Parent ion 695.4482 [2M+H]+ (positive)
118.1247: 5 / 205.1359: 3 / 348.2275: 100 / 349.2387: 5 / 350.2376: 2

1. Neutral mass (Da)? 347.2209
2. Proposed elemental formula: C19H29N3O3
3. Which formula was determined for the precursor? C38H59N6O6+
4. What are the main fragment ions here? 348.2275 C19H30N3O3+
5. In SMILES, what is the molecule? CC(C)C(C)(CO)NC(=O)NC1CCN(C(=O)c2ccccc2)CC1
6. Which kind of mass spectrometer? Bruker timsTOF Pro 2
7. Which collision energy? 20 eV
8. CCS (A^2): 259.1
